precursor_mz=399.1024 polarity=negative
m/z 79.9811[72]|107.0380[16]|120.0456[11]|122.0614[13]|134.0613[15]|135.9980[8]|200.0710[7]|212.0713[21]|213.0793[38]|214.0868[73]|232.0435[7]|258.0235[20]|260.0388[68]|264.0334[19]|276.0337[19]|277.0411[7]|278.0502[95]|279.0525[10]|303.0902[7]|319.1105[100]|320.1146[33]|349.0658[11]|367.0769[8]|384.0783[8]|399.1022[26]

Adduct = [M-H]-
Formula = C20H20N2O5S
Fragments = 278.0502 C13H12NO4S-, 276.0337 C13H10NO4S-, 264.0334 C12H10NO4S-, 260.0388 C13H10NO3S-, 258.0235 C13H8NO3S-, 214.0868 C13H12NO2-, 212.0713 C13H10NO2-, 79.9811 H2NO2S-
Groups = amide, methoxy, aniline nitrogen, sulfonamide, benzene ring, furan
Smiles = COc1ccccc1NS(=O)(=O)c1cc(C(=O)NCc2ccco2)ccc1C
Instrument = Bruker timsTOF Pro 2
Collision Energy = 40 eV
Ccs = 190.7
